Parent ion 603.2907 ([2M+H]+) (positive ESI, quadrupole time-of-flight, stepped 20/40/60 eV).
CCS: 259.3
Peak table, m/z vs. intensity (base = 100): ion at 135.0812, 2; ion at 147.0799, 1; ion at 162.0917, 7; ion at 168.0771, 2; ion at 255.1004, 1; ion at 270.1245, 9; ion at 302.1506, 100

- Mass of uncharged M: 301.1426
- Formula: C16H19N3O3
- Precursor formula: C32H39N6O6+
- SMILES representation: c1(COC)nc(O)cc(N2CCc3ccc(OC)cc3C2)n1
